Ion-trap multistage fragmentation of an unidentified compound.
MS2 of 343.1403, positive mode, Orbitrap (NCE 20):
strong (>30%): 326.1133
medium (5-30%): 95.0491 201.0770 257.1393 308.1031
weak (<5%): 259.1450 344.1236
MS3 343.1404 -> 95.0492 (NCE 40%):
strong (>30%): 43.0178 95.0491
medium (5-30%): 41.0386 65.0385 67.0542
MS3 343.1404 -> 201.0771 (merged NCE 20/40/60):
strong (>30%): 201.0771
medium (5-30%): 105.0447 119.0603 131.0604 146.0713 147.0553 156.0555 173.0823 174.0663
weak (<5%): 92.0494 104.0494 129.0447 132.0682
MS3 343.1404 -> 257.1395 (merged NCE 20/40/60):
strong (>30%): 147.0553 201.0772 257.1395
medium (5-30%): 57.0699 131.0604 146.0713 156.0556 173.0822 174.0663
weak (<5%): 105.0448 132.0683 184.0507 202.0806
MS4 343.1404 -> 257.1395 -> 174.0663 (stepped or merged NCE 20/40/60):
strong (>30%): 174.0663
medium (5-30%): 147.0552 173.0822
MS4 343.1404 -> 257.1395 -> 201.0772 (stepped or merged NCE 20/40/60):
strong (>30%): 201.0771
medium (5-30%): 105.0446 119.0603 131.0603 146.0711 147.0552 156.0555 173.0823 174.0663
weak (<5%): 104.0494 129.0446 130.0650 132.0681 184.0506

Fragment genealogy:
C17H19N4O4+ -(C11H12N4O3)-> C6H7O+
Q: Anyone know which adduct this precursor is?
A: [M+NH4]+
Q: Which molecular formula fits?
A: C17H15N3O4
Q: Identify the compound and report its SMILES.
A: Cc1ccc(CC(=O)Nc2cccc(-n3ccc(C(=O)O)n3)c2)o1
